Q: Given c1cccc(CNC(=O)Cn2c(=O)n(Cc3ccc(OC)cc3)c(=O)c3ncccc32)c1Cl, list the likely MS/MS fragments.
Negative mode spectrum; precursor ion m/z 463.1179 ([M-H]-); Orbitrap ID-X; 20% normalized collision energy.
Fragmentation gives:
# over 30%
282.0885, 296.1042, 300.0546
# 5 to 30%
463.1192
